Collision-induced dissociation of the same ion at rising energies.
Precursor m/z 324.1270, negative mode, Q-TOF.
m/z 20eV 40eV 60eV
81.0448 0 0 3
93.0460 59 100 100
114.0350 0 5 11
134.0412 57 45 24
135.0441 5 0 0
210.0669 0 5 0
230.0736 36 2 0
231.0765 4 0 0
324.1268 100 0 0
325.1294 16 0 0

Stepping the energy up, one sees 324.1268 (C17H15FN5O-) lose its lead to 93.0460 (C5H5N2-).
Adduct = [M-H]-
Fragments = 230.0736 C12H9FN3O-; 93.0460 C5H5N2-
Formula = C17H16FN5O
Smiles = Cc1nnccc1C(=O)NCCc1ccn(-c2ccc(F)cc2)n1
